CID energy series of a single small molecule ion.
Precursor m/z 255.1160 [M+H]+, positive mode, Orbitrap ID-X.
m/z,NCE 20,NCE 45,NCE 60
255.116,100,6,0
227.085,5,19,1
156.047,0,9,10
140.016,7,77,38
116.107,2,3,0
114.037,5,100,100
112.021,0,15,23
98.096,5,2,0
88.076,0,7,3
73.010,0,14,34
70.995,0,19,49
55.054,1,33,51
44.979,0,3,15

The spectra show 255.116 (C12H19N2O2S+) as the strongest signal at low energy, with 114.037 (C5H8NS+) taking its place at high energy.
Fragmentation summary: 227.085 C10H15N2O2S+, 140.016 C6H6NOS+, 114.037 C5H8NS+, 112.021 C5H6NS+, 55.054 C4H7+. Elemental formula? C12H18N2O2S. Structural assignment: c1(C)nc(C)c(C(=O)N(CCO)C2CCC2)s1.
